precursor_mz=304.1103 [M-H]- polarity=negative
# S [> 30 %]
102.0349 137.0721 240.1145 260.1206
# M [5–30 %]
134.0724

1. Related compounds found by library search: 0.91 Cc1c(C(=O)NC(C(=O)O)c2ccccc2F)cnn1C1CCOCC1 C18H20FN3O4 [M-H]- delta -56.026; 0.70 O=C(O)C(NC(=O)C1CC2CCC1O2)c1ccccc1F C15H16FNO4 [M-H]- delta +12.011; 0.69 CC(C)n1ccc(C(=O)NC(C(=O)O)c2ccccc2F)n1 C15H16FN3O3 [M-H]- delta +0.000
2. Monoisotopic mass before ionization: 305.1176
3. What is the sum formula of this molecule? C15H16FN3O3
4. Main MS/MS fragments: 260.1206 C14H15FN3O-, 137.0721 C7H9N2O-, 102.0349 C7H4N-
5. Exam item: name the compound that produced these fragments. 2-(2-fluorophenyl)-2-[(1,3,5-trimethyl-1H-pyrazol-4-yl)formamido]acetic acid
6. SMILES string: O=C(NC(C(=O)O)c1ccccc1F)c1c(C)nn(C)c1C
7. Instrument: Orbitrap ID-X
8. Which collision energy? 15% (normalized)
